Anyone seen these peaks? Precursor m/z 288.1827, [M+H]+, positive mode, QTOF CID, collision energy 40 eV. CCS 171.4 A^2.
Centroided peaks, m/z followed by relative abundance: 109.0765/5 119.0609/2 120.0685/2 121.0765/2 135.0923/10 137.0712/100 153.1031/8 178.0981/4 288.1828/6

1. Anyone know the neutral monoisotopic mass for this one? 287.1746
2. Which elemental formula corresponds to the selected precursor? C15H22N5O+
3. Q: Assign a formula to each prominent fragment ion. 178.0981 C9H12N3O+, 137.0712 C7H9N2O+, 135.0923 C8H11N2+, 109.0765 C6H9N2+
4. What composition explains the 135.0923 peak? C8H11N2+
5. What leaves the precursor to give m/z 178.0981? C6H10N2
6. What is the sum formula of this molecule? C15H21N5O
7. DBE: 8
8. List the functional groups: amide, imidazole, pyrazole
9. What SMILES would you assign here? CCc1nn(C)cc1C(=O)NCC1CCc2nccn2C1
